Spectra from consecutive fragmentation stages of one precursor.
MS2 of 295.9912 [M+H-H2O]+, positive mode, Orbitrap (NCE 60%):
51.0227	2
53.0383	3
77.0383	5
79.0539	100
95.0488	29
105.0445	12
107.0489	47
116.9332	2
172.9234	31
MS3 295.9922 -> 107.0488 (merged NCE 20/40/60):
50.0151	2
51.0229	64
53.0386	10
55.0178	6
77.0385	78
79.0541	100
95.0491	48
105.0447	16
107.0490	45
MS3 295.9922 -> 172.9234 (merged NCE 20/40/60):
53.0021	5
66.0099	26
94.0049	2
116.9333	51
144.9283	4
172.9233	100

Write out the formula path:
C12H11BrNO3+ -(C5H4BrNO2)-> C7H7O+
C12H11BrNO3+ -(C7H9NO)-> C5H2BrO2+
1. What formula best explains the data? C12H12BrNO4
2. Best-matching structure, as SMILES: O=C(NCCC(O)c1ccco1)c1ccc(Br)o1
